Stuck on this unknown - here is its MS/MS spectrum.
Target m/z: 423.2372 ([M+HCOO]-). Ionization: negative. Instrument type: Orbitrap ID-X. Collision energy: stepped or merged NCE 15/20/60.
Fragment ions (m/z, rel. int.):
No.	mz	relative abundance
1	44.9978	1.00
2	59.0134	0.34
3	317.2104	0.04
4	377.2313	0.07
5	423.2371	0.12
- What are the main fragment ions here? 377.2313 C22H33O5-; 317.2104 C20H29O3-; 59.0134 C2H3O2-; 44.9978 CHO2-
- What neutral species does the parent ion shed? CH2O2 (formic acid from the adduct) to 377.2313
- Hallmark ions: 59.0134 = acetate or sugar cross-ring ion
- Molecular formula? C22H34O5
- Any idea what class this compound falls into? Terpene lactones
- Detected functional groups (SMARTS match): ester, lactone, alcohol
- Compound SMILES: CC(=O)OC1CC(C)C(O)(CCC2=CC(=O)OC2)C2(C)CCCC(C)(C)C12
- Chemical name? vitexilactone
- source_family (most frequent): Lamiaceae
